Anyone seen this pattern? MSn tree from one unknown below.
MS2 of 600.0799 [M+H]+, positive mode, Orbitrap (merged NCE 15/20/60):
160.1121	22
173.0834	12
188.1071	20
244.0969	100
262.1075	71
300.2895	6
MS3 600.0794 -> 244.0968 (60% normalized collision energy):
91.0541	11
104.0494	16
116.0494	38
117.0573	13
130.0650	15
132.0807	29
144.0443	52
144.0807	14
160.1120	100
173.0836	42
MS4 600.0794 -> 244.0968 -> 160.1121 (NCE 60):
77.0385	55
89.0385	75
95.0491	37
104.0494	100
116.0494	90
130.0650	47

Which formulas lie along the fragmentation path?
C27H27BrN3O6S+ -(C13H13BrN2O3S)-> C14H14NO3+ -(C3O3)-> C11H14N+
Which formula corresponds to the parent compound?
C27H26BrN3O6S
Elucidated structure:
CCN(CC)c1ccc2cc(C(=O)N3CCN(C(=O)C4=Cc5c(Br)cccc5S4(=O)=O)CC3)c(=O)oc2c1
What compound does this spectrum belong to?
STAT3-IN-3
